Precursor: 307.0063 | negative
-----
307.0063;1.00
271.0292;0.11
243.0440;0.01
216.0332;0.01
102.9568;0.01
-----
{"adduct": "[M-H]-", "candidate_formulas": "C12H9ClN4O2S (+0.3 ppm), C10H3ClF2N8 (-0.5 ppm), C11H11Cl2FN2O3 (+1.6 ppm), C7H12ClF3N4S2 (-2.7 ppm), C8H10FN4O4PS (-2.8 ppm); 40 CHNOPSFCl formulas within 5 ppm", "formula": "C12H9ClN4O2S", "fragments": "271.0292 C12H7N4O2S-", "smiles": "O=S(=O)(Nc1cccn2ncnc12)c1ccccc1Cl", "instrument": "Orbitrap ID-X", "collision_energy": "NCE 20%"}
